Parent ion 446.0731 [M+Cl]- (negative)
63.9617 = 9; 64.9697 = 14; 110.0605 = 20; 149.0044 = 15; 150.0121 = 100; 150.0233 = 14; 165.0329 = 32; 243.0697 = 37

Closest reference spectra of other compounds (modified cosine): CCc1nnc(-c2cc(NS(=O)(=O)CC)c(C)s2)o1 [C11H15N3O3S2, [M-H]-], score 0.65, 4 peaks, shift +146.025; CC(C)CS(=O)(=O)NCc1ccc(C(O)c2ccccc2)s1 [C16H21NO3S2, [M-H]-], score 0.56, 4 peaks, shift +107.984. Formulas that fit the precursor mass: C15H20ClF6NO3 (+0.3 ppm), C16H21N5O4S2 (+0.5 ppm), C18H22ClF4NOS (-2.4 ppm), C18H28Cl2FNS2 (+3.1 ppm); 101 CHNOPSFCl formulas within 5 ppm. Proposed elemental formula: C16H21N5O4S2. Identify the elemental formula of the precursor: C16H21ClN5O4S2-. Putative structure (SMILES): S(=O)(=O)(N1CCOCC1)N1CCC(C(=O)Nc2cccc3nsnc23)CC1. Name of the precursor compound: N-(2,1,3-BENZOTHIADIAZOL-4-YL)-1-(MORPHOLINE-4-SULFONYL)PIPERIDINE-4-CARBOXAMIDE. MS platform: Orbitrap ID-X. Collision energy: NCE 60.
